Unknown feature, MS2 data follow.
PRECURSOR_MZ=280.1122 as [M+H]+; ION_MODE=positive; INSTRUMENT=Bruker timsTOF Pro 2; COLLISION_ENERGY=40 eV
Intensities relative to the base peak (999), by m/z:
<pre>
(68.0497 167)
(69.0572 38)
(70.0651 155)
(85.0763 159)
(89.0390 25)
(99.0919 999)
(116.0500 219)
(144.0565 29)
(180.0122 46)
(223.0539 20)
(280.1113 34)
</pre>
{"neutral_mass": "279.1041", "precursor_ion": "C13H18N3O2S+", "fragments": "116.0500 C8H6N+, 99.0919 C5H11N2+, 68.0497 C4H6N+", "formula": "C13H17N3O2S", "groups": "secondary amine, nitrile, sulfonamide, benzene ring", "smiles": "Cc1cc(C#N)ccc1S(=O)(=O)N1CCCNCC1", "name": "4-(1,4-diazepane-1-sulfonyl)-3-methylbenzonitrile"}
